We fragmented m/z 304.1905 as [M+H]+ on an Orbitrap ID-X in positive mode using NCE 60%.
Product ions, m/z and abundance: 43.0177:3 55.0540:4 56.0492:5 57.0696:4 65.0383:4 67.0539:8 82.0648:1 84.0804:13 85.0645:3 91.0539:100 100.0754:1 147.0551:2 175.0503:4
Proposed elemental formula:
C18H25NO3
Key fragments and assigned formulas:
91.0539 C7H7+, 84.0804 C5H10N+, 67.0539 C5H7+
Any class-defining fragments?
91.0539 = benzyl/tropylium; 84.0804 = tetrahydropyridinium (piperidine type); 57.0696 = butyl cation
Substructures:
amide, benzene ring, piperidine
Which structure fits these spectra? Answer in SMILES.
O=C(C1CCCOC1)N1CCC(OCc2ccccc2)CC1
